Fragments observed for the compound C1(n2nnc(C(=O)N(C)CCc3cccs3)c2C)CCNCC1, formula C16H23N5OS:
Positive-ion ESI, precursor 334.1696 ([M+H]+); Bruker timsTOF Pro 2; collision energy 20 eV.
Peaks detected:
TALL [> 30 %]: 84.0814 [C5H10N+] / 153.1393 / 223.0904 / 251.1004 / 334.1701 [C16H24N5OS+]
MEDIUM [5–30 %]: 82.0661 [C5H8N+] / 136.0766 / 165.1031
CCS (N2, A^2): 180.6
